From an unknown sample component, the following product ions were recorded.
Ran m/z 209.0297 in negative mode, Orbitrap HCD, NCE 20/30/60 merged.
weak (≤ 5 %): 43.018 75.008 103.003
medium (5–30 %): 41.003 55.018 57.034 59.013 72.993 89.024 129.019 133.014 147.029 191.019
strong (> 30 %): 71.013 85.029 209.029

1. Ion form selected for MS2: [M-H]-
2. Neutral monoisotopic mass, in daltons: 210.0376
3. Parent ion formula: C6H9O8-
4. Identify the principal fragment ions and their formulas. 191.019 C6H7O7-, 85.029 C4H5O2-, 71.013 C3H3O2-
5. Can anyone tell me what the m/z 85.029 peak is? C4H5O2-
6. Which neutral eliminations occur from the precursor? H2O (water) to 191.019
7. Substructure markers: 59.013 = acetate or sugar cross-ring ion
8. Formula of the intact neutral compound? C6H10O8
9. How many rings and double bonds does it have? 2
10. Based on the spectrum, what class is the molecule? Organic oxygen compounds / Organooxygen compounds
11. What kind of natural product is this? Fatty acids; Fatty Acids and Conjugates
12. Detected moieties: carboxylic acid, alcohol
13. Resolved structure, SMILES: O=C(O)C(O)C(O)C(O)C(O)C(=O)O
14. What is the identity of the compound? mucic acid
